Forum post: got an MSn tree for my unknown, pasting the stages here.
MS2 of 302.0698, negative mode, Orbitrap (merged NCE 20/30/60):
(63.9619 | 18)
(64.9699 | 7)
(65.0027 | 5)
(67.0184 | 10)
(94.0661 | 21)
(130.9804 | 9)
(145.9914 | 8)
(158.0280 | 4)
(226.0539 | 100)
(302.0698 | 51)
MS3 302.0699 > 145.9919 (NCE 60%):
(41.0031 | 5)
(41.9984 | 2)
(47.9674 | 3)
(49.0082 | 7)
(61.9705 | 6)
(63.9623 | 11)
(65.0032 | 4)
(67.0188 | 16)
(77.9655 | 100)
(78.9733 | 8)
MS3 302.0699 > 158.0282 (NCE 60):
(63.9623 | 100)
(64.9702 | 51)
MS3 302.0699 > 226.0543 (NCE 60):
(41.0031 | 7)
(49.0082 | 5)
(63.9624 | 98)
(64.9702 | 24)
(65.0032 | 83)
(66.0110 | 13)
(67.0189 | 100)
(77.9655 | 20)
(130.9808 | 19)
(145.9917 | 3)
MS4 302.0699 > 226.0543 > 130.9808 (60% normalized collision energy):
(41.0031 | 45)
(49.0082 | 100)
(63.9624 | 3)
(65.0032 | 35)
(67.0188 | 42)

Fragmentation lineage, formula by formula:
C12H16NO6S- -(C8H12O3)-> C4H4NO3S-
C12H16NO6S- -(C6H8O4)-> C6H8NO2S-
C12H16NO6S- -(C2H4O3)-> C10H12NO3S- -(C6H9N)-> C4H3O3S-
{"adduct": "[M-H]-", "formula": "C12H17NO6S", "smiles": "N1(S(=O)(=O)c2ccoc2)CCC(COC)(C(=O)O)CC1"}
